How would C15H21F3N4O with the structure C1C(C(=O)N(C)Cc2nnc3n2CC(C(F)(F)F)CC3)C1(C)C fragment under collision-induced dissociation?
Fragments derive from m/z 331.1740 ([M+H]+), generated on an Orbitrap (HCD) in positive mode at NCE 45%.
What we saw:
>30%: 97.065 [C6H9O+] 192.074 [C7H9F3N3+] | 5-30%: 235.117 [C9H14F3N4+] 331.174 [C15H22F3N4O+] | <5%: 55.054 [C4H7+] 69.070 [C5H9+] 79.054 [C6H7+] 205.082
